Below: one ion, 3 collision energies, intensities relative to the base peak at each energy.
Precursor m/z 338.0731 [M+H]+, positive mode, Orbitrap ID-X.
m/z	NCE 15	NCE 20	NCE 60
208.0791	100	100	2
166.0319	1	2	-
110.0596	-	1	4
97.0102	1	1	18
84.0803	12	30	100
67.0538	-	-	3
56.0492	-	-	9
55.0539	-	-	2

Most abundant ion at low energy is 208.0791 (C11H14NOS+); at high energy it is 84.0803 (C5H10N+).
1. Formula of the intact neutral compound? C15H16ClN3O2S
2. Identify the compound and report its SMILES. O=C(Cc1cccs1)N1CCCC(Oc2ncc(Cl)cn2)C1
